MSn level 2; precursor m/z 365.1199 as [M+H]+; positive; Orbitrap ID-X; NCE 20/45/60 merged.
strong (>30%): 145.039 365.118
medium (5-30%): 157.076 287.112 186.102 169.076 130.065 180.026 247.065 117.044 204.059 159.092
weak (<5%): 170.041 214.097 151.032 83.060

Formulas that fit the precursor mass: C13H20N2O10 (+2.3 ppm), C20H14F2N4O (-2.6 ppm), C14H22ClFN4O2S (-2.7 ppm), C11H22F2N2O7S (+2.9 ppm); 59 CHNOPSFCl formulas within 5 ppm. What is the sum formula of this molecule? C20H14F2N4O. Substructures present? amide; benzene ring; indole; pyrazole; aryl fluoride. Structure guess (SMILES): O=C(c1cc2c(F)ccc(F)c2[nH]1)N1Cc2cnn(-c3ccccc3)c2C1.
